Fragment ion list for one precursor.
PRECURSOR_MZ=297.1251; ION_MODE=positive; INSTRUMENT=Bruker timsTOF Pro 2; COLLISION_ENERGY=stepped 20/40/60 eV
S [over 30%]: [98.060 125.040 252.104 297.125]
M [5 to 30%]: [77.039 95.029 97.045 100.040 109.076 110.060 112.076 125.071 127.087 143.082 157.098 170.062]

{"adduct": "[M+H]+", "formula": "C14H17FN2O4", "smiles": "NC(=O)C1(O)CCN(C(=O)COc2ccccc2F)CC1"}
